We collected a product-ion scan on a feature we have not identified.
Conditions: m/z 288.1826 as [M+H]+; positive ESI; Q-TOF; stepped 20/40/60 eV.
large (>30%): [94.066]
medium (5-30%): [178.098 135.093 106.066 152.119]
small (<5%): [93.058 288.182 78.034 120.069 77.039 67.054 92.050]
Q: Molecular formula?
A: C15H21N5O
Q: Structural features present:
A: aniline nitrogen, urea, pyridine
Q: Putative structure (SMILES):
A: CN(C)c1cccc(CNC(=O)NCc2ccn(C)c2)n1
